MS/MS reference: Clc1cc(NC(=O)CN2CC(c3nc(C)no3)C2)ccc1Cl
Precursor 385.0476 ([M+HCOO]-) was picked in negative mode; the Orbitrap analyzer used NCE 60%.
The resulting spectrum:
#|m/z|abundance|label
1|228.994|360|C9H7Cl2N2O-
2|185.952|141|C7H2Cl2NO-
3|159.973|999|C6H4Cl2N-
4|109.041|37|C5H5N2O-
5|44.998|32|
6|41.998|78|CNO-
